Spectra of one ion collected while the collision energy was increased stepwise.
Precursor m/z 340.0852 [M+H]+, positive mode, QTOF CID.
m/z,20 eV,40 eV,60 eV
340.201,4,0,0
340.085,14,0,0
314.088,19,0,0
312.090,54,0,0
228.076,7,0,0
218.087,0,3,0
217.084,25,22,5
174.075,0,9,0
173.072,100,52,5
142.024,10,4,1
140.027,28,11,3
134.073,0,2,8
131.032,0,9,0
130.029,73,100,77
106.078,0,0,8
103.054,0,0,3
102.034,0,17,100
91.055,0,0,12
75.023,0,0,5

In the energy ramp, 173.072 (C10H9N2O+) starts as the base peak and 102.034 (C7H4N+) ends as it.
{"fragments": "312.090 C17H15ClN3O+; 217.084 C11H11N3O2+; 173.072 C10H9N2O+; 140.027 C7H7ClN+; 130.029 C8H4NO+; 102.034 C7H4N+; 91.055 C7H7+", "formula": "C18H14ClN3O2", "smiles": "N#Cc1ccc(C(=O)N2CCNC(=O)C2c2ccccc2Cl)cc1"}
